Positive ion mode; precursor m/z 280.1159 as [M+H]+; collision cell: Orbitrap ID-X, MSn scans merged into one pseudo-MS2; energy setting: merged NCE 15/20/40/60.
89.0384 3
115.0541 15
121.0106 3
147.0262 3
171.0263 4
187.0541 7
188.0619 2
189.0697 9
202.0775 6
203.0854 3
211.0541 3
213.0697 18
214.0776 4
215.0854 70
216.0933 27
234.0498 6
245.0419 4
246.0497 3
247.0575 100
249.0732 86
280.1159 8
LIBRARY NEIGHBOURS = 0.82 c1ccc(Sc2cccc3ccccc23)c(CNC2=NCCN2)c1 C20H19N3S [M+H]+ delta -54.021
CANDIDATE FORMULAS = C18H17NS (+1.6 ppm), C9H17F4NO4 (-2.7 ppm), C8H18N5O4P (-3.6 ppm); 11 CHNOPSFCl formulas within 5 ppm
FORMULA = C18H17NS
NAME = IFN alpha-IFNAR-IN-1
SMILES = CNCc1ccccc1Sc1cccc2ccccc12
